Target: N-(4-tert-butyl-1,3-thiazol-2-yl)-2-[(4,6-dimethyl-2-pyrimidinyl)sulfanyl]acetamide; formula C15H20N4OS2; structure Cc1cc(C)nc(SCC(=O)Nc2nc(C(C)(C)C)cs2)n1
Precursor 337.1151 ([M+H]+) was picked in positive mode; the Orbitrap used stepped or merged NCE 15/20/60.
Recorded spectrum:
m/z;intensità;assegnazione
94.0651;12.9;
95.0729;2.4;
153.0481;63.8;C7H9N2S+
157.0794;9.5;C7H13N2S+
181.0430;100.0;C8H9N2OS+
337.1148;3.6;C15H21N4OS2+
